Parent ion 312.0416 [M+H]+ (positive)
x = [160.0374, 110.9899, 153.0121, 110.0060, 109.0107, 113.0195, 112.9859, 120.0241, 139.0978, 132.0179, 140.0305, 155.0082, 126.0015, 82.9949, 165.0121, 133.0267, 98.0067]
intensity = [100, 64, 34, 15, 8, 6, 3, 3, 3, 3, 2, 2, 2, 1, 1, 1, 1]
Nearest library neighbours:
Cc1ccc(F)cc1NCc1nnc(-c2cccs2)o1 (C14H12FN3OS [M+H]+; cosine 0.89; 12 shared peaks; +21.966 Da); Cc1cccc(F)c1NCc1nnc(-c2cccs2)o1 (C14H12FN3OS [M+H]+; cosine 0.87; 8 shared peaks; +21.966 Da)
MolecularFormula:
C13H8F3N3OS
Substructure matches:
aniline nitrogen, benzene ring, thiophene, aryl fluoride
Assigned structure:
Fc1cc(F)c(NCc2nnc(-c3cccs3)o2)cc1F
Can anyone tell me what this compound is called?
2,4,5-trifluoro-N-{[5-(thiophen-2-yl)-1,3,4-oxadiazol-2-yl]methyl}aniline
Instrument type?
Bruker timsTOF Pro 2
Which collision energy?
40 eV
Collision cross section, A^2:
165.6
